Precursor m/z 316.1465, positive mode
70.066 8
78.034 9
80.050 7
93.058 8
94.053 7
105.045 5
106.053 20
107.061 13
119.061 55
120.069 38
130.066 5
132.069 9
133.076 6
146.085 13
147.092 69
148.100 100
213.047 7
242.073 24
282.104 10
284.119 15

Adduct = [M+H]+
Neutral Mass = 315.1383
Candidate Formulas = C12H21F4N3S (0.0 ppm), C9H25N5O3S2 (-2.1 ppm), C16H23ClFNO2 (-2.9 ppm), C17H18FN3O2 (+2.9 ppm), C12H19ClFN7 (+5.6 ppm); 37 CHNOPSFCl formulas within 10 ppm
Formula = C17H18FN3O2
Smiles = COc1cc(F)ccc1NC(=O)c1ccc(N2CCCC2)nc1
Instrument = Bruker timsTOF Pro 2
Collision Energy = 60 eV
Ccs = 180.6
